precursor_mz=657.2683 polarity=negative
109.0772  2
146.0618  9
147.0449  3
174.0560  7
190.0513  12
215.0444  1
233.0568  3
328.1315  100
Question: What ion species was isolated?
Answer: [2M-H]-
Question: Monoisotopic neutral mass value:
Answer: 329.1376
Question: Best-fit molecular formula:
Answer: C17H19N3O4
Question: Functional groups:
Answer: carboxylic acid; amide; benzene ring
Question: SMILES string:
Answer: O=C(CCc1nc(C2CCCC2)no1)Nc1ccc(C(=O)O)cc1
Question: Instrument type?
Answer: Bruker timsTOF Pro 2
Question: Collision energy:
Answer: stepped 20/40/60 eV
Question: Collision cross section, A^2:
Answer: 265.1
